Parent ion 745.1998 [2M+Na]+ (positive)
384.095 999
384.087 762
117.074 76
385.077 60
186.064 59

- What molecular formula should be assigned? C18H14F3N3O2
- In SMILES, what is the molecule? O=C(Nc1ccccc1C(=O)NCC(F)(F)F)c1ccc2cc[nH]c2c1
- Instrument: Bruker timsTOF Pro 2
- CE: 60 eV
- CCS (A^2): 254.3
